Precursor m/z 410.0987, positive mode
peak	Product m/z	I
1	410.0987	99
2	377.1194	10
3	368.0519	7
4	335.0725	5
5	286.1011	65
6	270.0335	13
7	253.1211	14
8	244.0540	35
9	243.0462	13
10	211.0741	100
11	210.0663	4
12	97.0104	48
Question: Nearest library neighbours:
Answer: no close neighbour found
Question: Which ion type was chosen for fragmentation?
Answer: [M+H]+
Question: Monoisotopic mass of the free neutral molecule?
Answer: 409.0919
Question: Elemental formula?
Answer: C21H19N3O2S2
Question: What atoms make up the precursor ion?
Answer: C21H20N3O2S2+
Question: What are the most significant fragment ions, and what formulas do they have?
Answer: 377.1194 C21H19N3O2S+; 368.0519 C18H14N3O2S2+; 335.0725 C18H13N3O2S+; 286.1011 C15H16N3OS+; 270.0335 C13H8N3O2S+; 244.0540 C12H10N3OS+; 97.0104 C5H5S+
Question: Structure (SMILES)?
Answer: CC(C)N1C(=O)c2cccnc2Sc2cc(NC(=O)Cc3ccsc3)ccc21
Question: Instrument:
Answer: Orbitrap ID-X
Question: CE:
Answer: merged NCE 20/30/60
